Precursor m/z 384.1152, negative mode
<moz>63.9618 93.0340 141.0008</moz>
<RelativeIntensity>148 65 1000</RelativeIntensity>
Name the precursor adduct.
[M+Cl]-
Proposed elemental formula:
C17H23N3O3S
For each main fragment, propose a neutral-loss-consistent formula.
63.9618 O2S-
Structure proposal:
Cc1cc(NC(=O)CCCS(=O)(=O)c2ccccc2)n(C(C)C)n1
Instrument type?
Orbitrap ID-X
Which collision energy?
60% (normalized)
